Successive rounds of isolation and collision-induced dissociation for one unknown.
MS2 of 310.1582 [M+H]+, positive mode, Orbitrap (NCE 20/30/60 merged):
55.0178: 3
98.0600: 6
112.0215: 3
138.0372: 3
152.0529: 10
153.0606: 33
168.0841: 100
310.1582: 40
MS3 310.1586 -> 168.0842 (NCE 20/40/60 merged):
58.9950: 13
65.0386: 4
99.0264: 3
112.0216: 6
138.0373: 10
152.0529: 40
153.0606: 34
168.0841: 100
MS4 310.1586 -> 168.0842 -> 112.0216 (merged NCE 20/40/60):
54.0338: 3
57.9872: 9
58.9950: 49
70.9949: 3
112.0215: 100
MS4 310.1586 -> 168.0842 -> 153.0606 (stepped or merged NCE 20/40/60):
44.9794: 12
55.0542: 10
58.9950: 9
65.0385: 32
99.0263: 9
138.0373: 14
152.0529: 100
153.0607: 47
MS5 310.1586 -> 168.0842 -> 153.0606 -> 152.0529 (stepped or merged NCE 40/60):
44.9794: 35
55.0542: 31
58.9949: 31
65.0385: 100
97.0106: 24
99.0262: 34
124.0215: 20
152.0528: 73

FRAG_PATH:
C15H24N3O2S+ -(C6H10N2O2)-> C9H14NS+ -(C4H8)-> C5H6NS+
C15H24N3O2S+ -(C6H10N2O2)-> C9H14NS+ -(CH3)-> C8H11NS+ -(H)-> C8H10NS+
Molecular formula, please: C15H23N3O2S. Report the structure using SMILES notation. C(C)(NC(=O)C1CCCC(=O)N1)c1nc(C(C)(C)C)cs1.
